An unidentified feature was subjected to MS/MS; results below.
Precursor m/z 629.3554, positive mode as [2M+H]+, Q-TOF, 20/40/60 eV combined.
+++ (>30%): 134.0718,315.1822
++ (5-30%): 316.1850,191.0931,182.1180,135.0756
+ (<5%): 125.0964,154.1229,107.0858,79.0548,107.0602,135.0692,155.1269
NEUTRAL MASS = 314.1743
FORMULA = C17H22N4O2
GROUPS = amide; benzene ring; pyrazole
SMILES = c1[nH]nc2cc(NC(=O)CNC(=O)CCC3CCCC3)ccc12
